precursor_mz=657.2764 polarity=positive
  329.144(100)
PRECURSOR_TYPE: [2M+H]+. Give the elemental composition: C17H20N4OS. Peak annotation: 329.144 C17H21N4OS+. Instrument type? Bruker timsTOF Pro 2. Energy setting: 20 eV. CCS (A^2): 254.9.
